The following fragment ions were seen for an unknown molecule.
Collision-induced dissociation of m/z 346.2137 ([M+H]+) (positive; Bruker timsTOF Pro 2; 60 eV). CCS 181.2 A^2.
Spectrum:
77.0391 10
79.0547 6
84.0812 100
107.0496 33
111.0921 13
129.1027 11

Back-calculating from [M+H]+, 346.2137 - 1.0073 yields a neutral mass of 345.2064 Da.
Accurate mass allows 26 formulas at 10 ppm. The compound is C19H27N3O3 (+3.4 ppm, 8 rings plus double bonds).
Fragment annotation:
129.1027 C6H13N2O+, loss of C13H15NO2
111.0921 C6H11N2+, loss of C13H17NO3
107.0496 C7H7O+, loss of C12H21N3O2
84.0812 C5H10N+, loss of C14H18N2O3; tetrahydropyridinium (piperidine type)
77.0391 C6H5+, loss of C13H23N3O3; phenyl
Formula C19H27N3O3 - structure c1cccc(CNC(=O)NC2C(=O)NCCC2C)c1OC1CCCC1.
